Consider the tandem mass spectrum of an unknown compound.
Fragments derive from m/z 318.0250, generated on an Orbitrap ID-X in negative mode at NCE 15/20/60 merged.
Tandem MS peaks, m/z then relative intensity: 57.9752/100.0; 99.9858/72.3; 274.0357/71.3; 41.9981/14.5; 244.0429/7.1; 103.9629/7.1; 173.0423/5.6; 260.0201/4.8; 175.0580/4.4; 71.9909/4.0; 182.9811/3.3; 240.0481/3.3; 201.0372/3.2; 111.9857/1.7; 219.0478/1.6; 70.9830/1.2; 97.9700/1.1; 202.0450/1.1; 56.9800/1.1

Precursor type [M-H]-; M(neutral) = 318.0250 + 1.0073 = 319.0323 Da.
36 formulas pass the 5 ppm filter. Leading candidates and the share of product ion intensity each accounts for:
C8H10FN7O2S2 +0.4 ppm, 74%
C15H13NO3S2 -4.4 ppm, 100%
C9H12F3NO6S -4.6 ppm, 98%
Result: C15H13NO3S2 (-4.4 ppm, RDBE 10). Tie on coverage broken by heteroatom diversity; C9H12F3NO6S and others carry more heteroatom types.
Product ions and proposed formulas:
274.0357 C14H12NOS2-, loss of carbon dioxide (CO2)
244.0429 C13H10NO2S-, loss of C2H2OS
173.0423 C11H9S-, loss of C4H3NO3S
103.9629 C2H2NS2-, loss of C13H10O3
99.9858 C3H2NOS-, loss of C12H10O2S
57.9752 CNS-, loss of C14H12O3S
41.9981 CNO-, loss of C14H12O2S2; cyanate
Here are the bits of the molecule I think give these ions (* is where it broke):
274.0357 *CN1C(=O)C(=CC(C)=Cc2ccccc2)SC1=S
173.0423 *SC(*)=CC(C)=Cc1ccccc1
So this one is Epalrestate, C15H13NO3S2, with SMILES C(C(=O)O)N1C(=O)C(=CC(C)=Cc2ccccc2)SC1=S.
